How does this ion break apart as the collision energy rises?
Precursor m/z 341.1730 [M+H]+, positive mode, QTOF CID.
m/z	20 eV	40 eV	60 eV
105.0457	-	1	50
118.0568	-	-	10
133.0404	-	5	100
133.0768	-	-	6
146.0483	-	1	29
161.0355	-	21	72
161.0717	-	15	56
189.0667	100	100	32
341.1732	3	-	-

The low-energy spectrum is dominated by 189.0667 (C10H9N2O2+), the high-energy spectrum by 133.0404 (C7H5N2O+).
FRAGMENTS: 189.0667 C10H9N2O2+, 161.0717 C9H9N2O+, 161.0355 C8H5N2O2+, 133.0404 C7H5N2O+, 105.0457 C6H5N2+
FORMULA: C17H20N6O2
SMILES: CCn1c(=O)[nH]c2cc(C(=O)N3CCC(n4cncn4)CC3)ccc21
